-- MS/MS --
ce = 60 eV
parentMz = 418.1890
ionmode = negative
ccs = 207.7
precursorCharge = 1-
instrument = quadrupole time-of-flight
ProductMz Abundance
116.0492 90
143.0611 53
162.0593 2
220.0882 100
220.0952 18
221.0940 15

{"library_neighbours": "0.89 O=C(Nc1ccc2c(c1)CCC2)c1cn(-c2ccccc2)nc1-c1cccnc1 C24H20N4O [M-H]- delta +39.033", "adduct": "[M+HCOO]-", "formula": "C22H23N5O", "fragments": "220.0882 C14H10N3-, 143.0611 C9H7N2-", "smiles": "O=C(NC1CN2CCC1CC2)c1cn(-c2ccccc2)nc1-c1cccnc1", "name": "N-{1-azabicyclo[2.2.2]octan-3-yl}-1-phenyl-3-(pyridin-3-yl)-1H-pyrazole-4-carboxamide"}
